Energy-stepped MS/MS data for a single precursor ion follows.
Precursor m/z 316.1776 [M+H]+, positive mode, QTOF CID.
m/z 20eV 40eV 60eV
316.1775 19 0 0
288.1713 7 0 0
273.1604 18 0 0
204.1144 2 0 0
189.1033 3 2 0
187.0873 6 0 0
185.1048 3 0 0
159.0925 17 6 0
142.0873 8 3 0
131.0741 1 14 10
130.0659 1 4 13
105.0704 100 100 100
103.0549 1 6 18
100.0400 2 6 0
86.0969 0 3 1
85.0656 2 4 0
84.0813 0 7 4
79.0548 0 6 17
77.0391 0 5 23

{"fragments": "105.0704 C8H9+, 103.0549 C8H7+, 79.0548 C6H7+, 77.0391 C6H5+", "formula": "C16H21N5O2", "smiles": "Cc1ccccc1Cc1nnn(CC(=O)NCC2CCCO2)n1"}
